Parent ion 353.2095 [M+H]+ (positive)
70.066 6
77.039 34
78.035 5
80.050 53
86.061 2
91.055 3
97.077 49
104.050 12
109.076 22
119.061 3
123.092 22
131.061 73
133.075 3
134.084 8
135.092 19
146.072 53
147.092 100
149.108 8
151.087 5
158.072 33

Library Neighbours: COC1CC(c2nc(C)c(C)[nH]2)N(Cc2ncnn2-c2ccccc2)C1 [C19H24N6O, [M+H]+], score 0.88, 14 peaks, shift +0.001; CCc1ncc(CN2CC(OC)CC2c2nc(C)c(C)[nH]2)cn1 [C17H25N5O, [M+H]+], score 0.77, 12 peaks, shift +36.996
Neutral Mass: 352.2012
Formula: C19H24N6O
Fragments: 147.092 C9H11N2+; 146.072 C8H8N3+; 131.061 C8H7N2+; 97.077 C5H9N2+; 80.050 C5H6N+
Diagnostic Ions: 77.039 = phenyl
Rdbe: 11
Smiles: c1(-n2cnnc2CN2CC(OC)CC2c2nc(C)c(C)[nH]2)ccccc1
Name: 3-{[(2S,4R)-2-(4,5-dimethyl-1H-imidazol-2-yl)-4-methoxypyrrolidin-1-yl]methyl}-4-phenyl-4H-1,2,4-triazole
Instrument: Bruker timsTOF Pro 2
Collision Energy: 60 eV
Ccs: 186.9
